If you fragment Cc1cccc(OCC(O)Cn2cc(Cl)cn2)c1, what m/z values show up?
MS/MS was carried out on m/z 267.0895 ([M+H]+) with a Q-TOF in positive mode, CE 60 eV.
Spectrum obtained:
tall, over 30%: 91.055, 103.007, 115.007. medium, 5 to 30%: 75.995, 77.039, 87.995, 103.055, 141.022.
CCS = 161.7
